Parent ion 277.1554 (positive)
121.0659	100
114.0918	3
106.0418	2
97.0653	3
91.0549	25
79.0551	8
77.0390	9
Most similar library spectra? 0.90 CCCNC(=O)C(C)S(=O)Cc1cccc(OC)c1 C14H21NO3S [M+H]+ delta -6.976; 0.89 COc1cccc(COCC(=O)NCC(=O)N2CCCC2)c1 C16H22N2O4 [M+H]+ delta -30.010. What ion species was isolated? [M+H]+. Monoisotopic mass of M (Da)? 276.1474. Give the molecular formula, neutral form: C15H20N2O3. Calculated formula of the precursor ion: C15H21N2O3+. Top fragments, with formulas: 121.0659 C8H9O+, 91.0549 C7H7+, 77.0390 C6H5+. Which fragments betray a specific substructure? 91.0549 = benzyl/tropylium; 77.0390 = phenyl. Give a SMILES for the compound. COc1cccc(CNC(=O)NC2CC3CCC2O3)c1. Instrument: Bruker timsTOF Pro 2. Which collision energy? 40 eV. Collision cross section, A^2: 164.6.
